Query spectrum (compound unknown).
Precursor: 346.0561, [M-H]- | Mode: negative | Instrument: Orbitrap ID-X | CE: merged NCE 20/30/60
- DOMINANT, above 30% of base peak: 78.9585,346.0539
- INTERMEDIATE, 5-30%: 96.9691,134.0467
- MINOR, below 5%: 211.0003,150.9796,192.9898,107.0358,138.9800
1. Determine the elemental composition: C10H14N5O7P
2. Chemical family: Nucleosides, nucleotides, and analogues > Purine nucleotides > Purine ribonucleotides
3. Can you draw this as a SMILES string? Nc1ncnc2c1ncn2C1OC(COP(=O)(O)O)C(O)C1O
4. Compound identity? 5'-adenylic acid
5. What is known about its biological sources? Homo sapiens, Caenorhabditis elegans, Phaseolus vulgaris, Arabidopsis thaliana
